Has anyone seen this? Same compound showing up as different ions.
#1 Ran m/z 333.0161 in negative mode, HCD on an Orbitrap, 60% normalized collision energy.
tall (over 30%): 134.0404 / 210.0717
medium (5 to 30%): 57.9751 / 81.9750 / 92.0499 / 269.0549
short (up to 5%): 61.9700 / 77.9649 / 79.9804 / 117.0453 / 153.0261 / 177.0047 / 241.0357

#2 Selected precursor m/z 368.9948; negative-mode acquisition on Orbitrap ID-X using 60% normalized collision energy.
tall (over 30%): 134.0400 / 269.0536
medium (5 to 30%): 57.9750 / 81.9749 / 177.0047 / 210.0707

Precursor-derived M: 334.0234 from 333.0161 as [M-H]-; 334.0254 from 368.9948 as [M+Cl]-.
Q: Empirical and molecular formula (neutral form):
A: C15H11FN2O2S2
Q: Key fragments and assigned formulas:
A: from the [M-H]- precursor, 81.9750 C3NS-, 79.9804 H2NO2S-, 77.9649 NO2S-, 61.9700 NOS-
Q: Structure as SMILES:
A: NS(=O)(=O)c1ccc(-c2sncc2-c2ccc(F)cc2)cc1
